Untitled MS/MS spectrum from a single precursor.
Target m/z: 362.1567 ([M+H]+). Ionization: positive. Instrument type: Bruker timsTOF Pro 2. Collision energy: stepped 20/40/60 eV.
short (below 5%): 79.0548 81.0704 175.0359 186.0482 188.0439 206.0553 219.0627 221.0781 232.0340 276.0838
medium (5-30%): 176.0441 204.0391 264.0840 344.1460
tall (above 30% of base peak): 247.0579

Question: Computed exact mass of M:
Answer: 361.1489
Question: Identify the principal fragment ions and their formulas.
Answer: 344.1460 C20H20F2NO2+; 264.0840 C14H12F2NO2+; 247.0579 C14H9F2O2+; 204.0391 C12H6F2O+; 176.0441 C11H6F2+
Question: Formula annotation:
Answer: C20H21F2NO3
Question: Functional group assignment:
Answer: amide; alcohol; methoxy; benzene ring; aryl fluoride
Question: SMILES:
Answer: COc1ccc(-c2ccc(C(=O)NCCC3(O)CCC3)c(F)c2)c(F)c1
